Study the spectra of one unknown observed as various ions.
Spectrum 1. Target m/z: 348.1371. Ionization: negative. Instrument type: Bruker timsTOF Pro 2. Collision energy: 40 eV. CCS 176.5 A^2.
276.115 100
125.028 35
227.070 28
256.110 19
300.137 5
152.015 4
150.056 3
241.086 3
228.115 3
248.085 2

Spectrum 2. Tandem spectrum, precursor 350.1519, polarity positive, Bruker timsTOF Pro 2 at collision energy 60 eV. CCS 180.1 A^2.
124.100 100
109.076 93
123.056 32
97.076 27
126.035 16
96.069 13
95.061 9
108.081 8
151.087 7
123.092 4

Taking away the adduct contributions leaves 349.1444 from 348.1371 as [M-H]-, 349.1446 from 350.1519 as [M+H]+.
Question: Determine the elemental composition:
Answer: C17H20FN3O4
Question: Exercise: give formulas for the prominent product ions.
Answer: from the [M-H]- precursor, 276.115 C14H15FN3O2-; 228.115 C13H14N3O-; 152.015 C7H3FNO2-; 150.056 C8H8NO2-; 125.028 C6H4FNO-
Question: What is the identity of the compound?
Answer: 2-[4-(1-ethyl-3,5-dimethyl-1H-pyrazole-4-amido)-2-fluorophenoxy]propanoic acid
Question: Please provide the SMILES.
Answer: CCn1nc(C)c(C(=O)Nc2ccc(OC(C)C(=O)O)c(F)c2)c1C
